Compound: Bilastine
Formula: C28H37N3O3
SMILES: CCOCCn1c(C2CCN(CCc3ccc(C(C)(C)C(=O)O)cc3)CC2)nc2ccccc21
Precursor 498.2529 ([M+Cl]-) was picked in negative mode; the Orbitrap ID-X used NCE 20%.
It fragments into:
346.226 (22), 372.243 (100), 454.018 (24), 462.275 (94, C28H36N3O3-)
